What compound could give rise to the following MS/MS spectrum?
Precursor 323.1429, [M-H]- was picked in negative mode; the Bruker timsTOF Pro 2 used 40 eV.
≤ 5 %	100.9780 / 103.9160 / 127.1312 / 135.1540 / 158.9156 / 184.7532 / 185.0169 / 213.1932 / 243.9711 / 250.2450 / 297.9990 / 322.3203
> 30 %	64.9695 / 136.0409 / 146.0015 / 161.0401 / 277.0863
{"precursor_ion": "C16H23N2O3S-", "formula": "C16H24N2O3S", "rdbe": "6", "groups": "amide; sulfonamide; benzene ring; piperidine", "smiles": "CCCCS(=O)(=O)NC1CCCN(C(=O)c2ccccc2)C1"}
